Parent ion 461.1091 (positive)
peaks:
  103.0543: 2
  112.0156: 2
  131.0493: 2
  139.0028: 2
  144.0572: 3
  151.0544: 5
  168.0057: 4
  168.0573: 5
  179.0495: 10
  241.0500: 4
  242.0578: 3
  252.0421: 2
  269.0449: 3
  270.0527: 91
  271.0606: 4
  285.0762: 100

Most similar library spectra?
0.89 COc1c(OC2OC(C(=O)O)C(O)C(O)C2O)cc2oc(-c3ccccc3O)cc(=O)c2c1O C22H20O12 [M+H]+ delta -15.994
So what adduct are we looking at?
[M+H]+
Formula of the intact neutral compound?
C22H20O11
Precursor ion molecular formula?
C22H21O11+
Major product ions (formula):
285.0762 C16H13O5+, 271.0606 C15H11O5+, 270.0527 C15H10O5+, 242.0578 C14H10O4+, 241.0500 C14H9O4+
Metabolite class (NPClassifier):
Shikimates and Phenylpropanoids > Flavonoids
Groups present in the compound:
carboxylic acid, phenol, alcohol, methoxy, glycoside, benzene ring
Identify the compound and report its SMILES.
COc1c(OC2OC(C(=O)O)C(O)C(O)C2O)cc(O)c2c(=O)cc(-c3ccccc3)oc12
Compound:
Wogonoside
Most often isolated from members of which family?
Lamiaceae
Which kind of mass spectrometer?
Orbitrap ID-X, MSn scans merged into one pseudo-MS2
Energy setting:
merged NCE 20/30/40/60
